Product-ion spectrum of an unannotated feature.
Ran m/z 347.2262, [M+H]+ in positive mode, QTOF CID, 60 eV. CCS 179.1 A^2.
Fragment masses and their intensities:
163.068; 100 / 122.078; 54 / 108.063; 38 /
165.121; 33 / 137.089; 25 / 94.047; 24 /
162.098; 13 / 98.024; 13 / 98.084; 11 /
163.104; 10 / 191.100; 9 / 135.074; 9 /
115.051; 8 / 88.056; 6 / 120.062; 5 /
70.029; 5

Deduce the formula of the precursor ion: C16H29F2N4O2+
Neutral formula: C16H28F2N4O2
What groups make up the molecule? amide; tertiary amine; urea
Deduced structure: O=C(CCNC(=O)N1CCCN(CC(F)F)CC1)NC1CCCC1
